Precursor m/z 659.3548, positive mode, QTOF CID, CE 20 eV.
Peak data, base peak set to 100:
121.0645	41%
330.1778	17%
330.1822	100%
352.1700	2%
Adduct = [2M+H]+
Formula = C18H23N3O3
Fragments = 330.1822 C18H24N3O3+; 121.0645 C8H9O+
Diagnostic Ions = 121.0645 = methoxybenzyl
Groups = amide; methoxy; benzene ring; piperidine; pyrazole
Smiles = COc1ccc(COCC(=O)N2CCCC(c3ccn[nH]3)C2)cc1
